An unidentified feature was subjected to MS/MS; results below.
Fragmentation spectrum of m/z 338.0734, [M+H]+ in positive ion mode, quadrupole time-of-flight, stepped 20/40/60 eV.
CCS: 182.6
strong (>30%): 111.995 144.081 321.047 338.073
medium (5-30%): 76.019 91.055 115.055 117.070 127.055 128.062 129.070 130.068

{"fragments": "321.047 C15H14ClN2O2S+; 144.081 C10H10N+; 129.070 C10H9+; 117.070 C9H9+; 111.995 C5H3ClN+", "diagnostic_ions": "91.055 = benzyl/tropylium", "formula": "C15H16ClN3O2S", "rdbe": "9", "groups": "primary amine; sulfonamide; benzene ring; pyridine; pyrrolidine; aryl chloride", "smiles": "NC1CN(S(=O)(=O)c2cncc(Cl)c2)CC1c1ccccc1"}
